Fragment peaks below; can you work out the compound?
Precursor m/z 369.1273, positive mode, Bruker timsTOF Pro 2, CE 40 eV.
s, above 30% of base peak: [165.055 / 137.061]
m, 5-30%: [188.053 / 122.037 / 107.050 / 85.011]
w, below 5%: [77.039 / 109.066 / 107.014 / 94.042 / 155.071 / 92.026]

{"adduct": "[M+H]+", "neutral_mass": "368.1195", "precursor_ion": "C20H21N2O3S+", "fragments": "188.053 C11H10NS+, 165.055 C9H9O3+, 137.061 C8H9O2+", "formula": "C20H20N2O3S", "rdbe": "12", "smiles": "COc1cc(OC)cc(C(=O)NCCc2csc(-c3ccccc3)n2)c1"}
